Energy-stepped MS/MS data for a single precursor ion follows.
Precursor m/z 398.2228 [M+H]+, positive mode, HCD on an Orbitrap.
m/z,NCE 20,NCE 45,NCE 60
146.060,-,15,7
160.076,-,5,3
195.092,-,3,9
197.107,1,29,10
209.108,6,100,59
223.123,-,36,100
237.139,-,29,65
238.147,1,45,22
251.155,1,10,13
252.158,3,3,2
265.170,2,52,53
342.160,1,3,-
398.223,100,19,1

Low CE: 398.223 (C26H28N3O+) most intense. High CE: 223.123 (C15H15N2+) most intense.
1. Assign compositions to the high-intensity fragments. 265.170 C18H21N2+, 251.155 C17H19N2+, 238.147 C16H18N2+, 237.139 C16H17N2+, 223.123 C15H15N2+, 209.108 C14H13N2+, 197.107 C13H13N2+, 146.060 C9H8NO+
2. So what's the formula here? C26H27N3O
3. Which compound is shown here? STAT5-IN-2
4. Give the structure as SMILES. CC1(C)CCN(CCOc2ccc3[nH]ccc3c2)c2ccc(-c3cccnc3)cc21
